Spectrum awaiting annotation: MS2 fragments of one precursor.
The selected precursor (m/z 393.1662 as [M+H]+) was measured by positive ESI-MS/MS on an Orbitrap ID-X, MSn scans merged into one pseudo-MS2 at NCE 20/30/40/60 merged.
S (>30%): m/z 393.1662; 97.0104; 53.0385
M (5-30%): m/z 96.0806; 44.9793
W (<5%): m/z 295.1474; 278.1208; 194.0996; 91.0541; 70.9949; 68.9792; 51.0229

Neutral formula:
C20H28N2O2S2
Give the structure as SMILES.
CC(C)c1ccc(S(=O)(=O)NCC2CCN(Cc3cccs3)CC2)cc1
